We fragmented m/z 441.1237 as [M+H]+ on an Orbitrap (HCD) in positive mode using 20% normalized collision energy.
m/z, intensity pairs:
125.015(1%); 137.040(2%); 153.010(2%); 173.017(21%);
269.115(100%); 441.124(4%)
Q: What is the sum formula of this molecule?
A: C21H18ClFN6O2
Q: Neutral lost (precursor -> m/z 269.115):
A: C8H6ClFO
Q: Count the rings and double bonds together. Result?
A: 15
Q: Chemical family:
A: Pyrimidines and pyrimidine derivatives
Q: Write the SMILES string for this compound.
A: Cn1nccc1Nc1nccc(-c2ccn(C(CO)c3ccc(Cl)c(F)c3)c(=O)c2)n1
Q: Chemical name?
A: Ravoxertinib
